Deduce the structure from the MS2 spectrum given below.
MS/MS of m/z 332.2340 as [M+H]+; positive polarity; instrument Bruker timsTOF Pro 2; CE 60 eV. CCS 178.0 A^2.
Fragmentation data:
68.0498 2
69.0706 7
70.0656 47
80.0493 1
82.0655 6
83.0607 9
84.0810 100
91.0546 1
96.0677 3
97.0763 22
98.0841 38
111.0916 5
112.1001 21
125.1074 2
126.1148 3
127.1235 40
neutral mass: 331.2260
precursor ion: C19H30N3O2+
fragments: 127.1235 C7H15N2+; 98.0841 C5H10N2+; 97.0763 C5H9N2+; 84.0810 C5H10N+; 70.0656 C4H8N+
formula: C19H29N3O2
rdbe: 7
groups: amide, tertiary amine, benzene ring, piperazine
smiles: CN1CCN(CCOc2ccccc2NC(=O)C2CCCC2)CC1
